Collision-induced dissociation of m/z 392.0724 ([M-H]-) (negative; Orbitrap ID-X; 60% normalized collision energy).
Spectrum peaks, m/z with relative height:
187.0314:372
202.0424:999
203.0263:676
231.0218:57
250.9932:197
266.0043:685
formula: C19H20ClNO4S
smiles: O=C(O)C1(NS(=O)(=O)c2ccc(-c3ccc(Cl)cc3)cc2)CCCCC1
